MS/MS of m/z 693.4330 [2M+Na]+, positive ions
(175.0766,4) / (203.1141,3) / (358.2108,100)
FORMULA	C18H29N3O3
SMILES	C1CCN(C(=O)C2(N3CCOCC3)CC2)CC1C(=O)NCC1CC1
NAME	N-(cyclopropylmethyl)-1-[1-(morpholin-4-yl)cyclopropanecarbonyl]piperidine-3-carboxamide
INSTRUMENT	Bruker timsTOF Pro 2
COLLISION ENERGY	60 eV
CCS	261.4
